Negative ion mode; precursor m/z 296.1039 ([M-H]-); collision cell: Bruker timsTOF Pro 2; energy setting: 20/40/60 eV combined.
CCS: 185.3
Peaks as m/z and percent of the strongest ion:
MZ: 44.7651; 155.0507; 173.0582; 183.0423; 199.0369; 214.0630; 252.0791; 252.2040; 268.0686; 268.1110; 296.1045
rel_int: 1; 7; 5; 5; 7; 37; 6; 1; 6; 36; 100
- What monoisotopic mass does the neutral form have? 297.1113
- Which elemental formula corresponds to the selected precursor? C16H14N3O3-
- Which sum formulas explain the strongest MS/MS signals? 268.1110 C15H14N3O2-; 252.0791 C14H10N3O2-; 214.0630 C11H8N3O2-
- The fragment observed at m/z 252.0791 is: C14H10N3O2-
- Detected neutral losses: CO (carbon monoxide) to 268.1110
- Provide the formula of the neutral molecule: C16H15N3O3
- How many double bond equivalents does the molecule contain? 11
- Please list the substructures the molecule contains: amide, methoxy, benzene ring, furan, pyrazole
- Give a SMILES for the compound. COc1ccccc1-c1cc(NC(=O)c2ccoc2C)[nH]n1
